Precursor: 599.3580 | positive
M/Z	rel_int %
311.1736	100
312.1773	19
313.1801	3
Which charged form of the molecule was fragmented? [2M+Na]+. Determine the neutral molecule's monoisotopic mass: 288.1838. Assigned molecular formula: C17H24N2O2. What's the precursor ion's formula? C34H48N4NaO4+. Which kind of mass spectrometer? Bruker timsTOF Pro 2. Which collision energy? stepped 20/40/60 eV. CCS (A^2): 246.6.
